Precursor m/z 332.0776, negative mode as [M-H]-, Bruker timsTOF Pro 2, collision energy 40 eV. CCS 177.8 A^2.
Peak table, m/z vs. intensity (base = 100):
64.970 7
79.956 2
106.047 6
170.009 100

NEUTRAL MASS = 333.0846
FRAGMENTS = 170.009 C4H6F2NO2S-, 106.047 C4H6F2N-, 64.970 HO2S-
FORMULA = C14H17F2NO4S
RDBE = 6
GROUPS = carboxylic acid, sulfonamide, benzene ring, pyrrolidine
SMILES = CC(C)c1ccc(C(=O)O)cc1S(=O)(=O)N1CC(F)C(F)C1
